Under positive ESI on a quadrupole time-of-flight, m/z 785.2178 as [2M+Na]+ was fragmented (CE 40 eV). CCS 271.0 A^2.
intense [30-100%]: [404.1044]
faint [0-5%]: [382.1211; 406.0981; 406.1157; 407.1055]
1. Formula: C20H19N3O3S
